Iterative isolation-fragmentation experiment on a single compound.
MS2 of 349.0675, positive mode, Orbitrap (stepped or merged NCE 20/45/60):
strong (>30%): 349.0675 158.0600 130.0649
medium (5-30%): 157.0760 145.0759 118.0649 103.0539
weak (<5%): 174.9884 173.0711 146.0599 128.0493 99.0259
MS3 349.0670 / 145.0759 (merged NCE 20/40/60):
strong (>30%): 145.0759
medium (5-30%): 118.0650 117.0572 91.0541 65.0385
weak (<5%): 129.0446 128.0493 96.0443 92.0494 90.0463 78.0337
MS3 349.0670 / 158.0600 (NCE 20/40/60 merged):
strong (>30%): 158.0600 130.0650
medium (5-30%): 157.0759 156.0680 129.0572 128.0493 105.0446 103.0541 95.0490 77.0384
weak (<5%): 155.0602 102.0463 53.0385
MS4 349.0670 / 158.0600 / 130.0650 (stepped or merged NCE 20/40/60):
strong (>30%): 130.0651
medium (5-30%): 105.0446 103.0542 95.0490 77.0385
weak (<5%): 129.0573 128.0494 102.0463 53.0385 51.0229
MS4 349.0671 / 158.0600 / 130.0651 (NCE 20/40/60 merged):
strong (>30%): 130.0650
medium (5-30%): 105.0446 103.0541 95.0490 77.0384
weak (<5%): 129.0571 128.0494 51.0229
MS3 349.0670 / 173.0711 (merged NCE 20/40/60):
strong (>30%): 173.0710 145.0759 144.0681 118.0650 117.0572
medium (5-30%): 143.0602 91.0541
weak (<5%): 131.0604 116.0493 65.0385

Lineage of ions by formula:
C16H17N2O3S2+, minus C7H8O3S2 gives C9H9N2+
C16H17N2O3S2+, minus C6H9NO2S2 gives C10H8NO+, minus CO gives C9H8N+
C16H17N2O3S2+, minus C6H9NO2S2 gives C10H8NO+, minus CO gives C9H8N+
C16H17N2O3S2+, minus C6H8O2S2 gives C10H9N2O+
Adduct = [M+H]+
Formula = C16H16N2O3S2
Smiles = O=S(=O)(NCc1cccnc1-c1ccco1)c1ccc(CC)s1
